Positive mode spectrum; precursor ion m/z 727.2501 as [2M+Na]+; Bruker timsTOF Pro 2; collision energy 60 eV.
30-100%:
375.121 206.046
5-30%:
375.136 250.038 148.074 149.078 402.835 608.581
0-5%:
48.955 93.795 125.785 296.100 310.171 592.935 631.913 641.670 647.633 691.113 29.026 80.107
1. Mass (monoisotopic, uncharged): 352.1302
2. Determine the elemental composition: C16H21ClN4O3
3. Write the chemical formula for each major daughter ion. 296.100 C14H15N3NaO3+, 250.038 C11H9ClN3O2+, 148.074 C7H11NNaO+, 29.026 CH3N+
4. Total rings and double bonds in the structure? 8
5. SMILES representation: N(CC(C)C(=O)O)(C(=O)c1nc(N2CCCC2)ncc1Cl)C1CC1
